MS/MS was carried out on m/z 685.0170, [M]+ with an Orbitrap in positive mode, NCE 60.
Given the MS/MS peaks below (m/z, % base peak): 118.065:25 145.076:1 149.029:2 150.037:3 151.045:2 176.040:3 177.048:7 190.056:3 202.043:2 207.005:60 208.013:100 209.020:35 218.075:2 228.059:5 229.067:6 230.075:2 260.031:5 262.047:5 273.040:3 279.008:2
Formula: C22H22N8O8PS4+
Class: Lactams / Beta lactams
Groups: carboxylic acid, amide, lactam, aniline nitrogen, thioether, pyridine, thiazole
Smiles: CCON=C(C(=O)NC1C(=O)N2C(C(=O)O)=C(Sc3nc(-c4cc[n+](C)cc4)cs3)CSC12)c1nsc(NP(=O)(O)O)n1
Name: ceftaroline
